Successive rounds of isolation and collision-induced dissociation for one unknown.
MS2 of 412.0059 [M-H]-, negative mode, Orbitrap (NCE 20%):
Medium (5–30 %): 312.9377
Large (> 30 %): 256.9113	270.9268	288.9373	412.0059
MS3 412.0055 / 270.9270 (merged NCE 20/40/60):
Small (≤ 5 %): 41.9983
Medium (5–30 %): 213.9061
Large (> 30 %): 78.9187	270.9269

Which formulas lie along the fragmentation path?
C16H16BrClN3O3-, minus C7H11NO2 gives C9H5BrClN2O-
{"formula": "C16H17BrClN3O3", "name": "Halofuginone", "smiles": "O=C(CC1NCCCC1O)Cn1cnc2cc(Br)c(Cl)cc2c1=O"}
